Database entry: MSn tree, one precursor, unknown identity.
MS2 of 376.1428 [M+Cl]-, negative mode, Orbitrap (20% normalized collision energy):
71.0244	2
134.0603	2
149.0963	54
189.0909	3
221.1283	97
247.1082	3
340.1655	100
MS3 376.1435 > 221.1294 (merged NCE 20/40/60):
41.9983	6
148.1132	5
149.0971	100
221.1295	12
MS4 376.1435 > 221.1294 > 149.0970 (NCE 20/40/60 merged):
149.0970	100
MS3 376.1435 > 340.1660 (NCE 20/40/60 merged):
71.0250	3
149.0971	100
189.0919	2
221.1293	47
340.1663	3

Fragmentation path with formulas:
C19H23ClN3O3- -(C7H6ClNO)-> C12H17N2O2- -(C2H4N2O)-> C10H13O-
C19H23ClN3O3- -(ClH)-> C19H22N3O3-
{"formula": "C19H23N3O3", "name": "2-[(2-isopropyl-5-methylphenoxy)acetyl]-N-phenylhydrazinecarboxamide", "smiles": "c1(NC(=O)NNC(=O)COc2cc(C)ccc2C(C)C)ccccc1"}
